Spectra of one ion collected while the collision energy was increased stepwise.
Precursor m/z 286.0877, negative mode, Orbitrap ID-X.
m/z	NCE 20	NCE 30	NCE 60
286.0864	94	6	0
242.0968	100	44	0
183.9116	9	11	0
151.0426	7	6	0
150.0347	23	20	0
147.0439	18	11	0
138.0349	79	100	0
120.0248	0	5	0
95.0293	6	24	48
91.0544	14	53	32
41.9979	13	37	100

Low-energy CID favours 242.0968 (C15H13FNO-), whereas high-energy CID favours 41.9979 (CNO-).
Adduct: [M-H]-
Formula: C16H14FNO3
Smiles: O=C(NC(Cc1ccccc1)C(=O)O)c1ccc(F)cc1
